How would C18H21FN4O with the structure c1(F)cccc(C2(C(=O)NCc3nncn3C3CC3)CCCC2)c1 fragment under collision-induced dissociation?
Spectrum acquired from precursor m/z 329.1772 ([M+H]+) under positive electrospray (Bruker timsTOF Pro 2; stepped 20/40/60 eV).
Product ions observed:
67.055 = 3;
70.040 = 2;
83.029 = 3;
109.045 = 100;
110.072 = 15;
122.072 = 10;
139.098 = 56;
163.092 = 36;
329.178 = 65
